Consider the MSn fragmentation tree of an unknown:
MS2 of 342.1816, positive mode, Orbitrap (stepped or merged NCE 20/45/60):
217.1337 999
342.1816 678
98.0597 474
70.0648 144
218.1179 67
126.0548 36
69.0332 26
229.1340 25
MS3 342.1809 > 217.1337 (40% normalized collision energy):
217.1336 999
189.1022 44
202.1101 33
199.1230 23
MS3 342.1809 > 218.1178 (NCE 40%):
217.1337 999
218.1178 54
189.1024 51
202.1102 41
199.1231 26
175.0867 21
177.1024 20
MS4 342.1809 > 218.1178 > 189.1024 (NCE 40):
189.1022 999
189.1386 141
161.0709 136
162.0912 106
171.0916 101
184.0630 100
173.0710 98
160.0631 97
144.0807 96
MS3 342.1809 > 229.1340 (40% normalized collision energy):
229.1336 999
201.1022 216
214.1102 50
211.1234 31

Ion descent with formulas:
C19H24N3O3+ -(C6H7NO2)-> C13H17N2O+
C19H24N3O3+ -(C5H7NO2)-> C14H17N2O+
Note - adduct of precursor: [M+H]+. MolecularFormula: C19H23N3O3. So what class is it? Carboxylic acids and derivatives / Amino acids, peptides, and analogues. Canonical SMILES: Cc1oc2nc3c(c(NC(=O)CN4CCCC4=O)c2c1C)CCCC3. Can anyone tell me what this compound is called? Coluracetam.
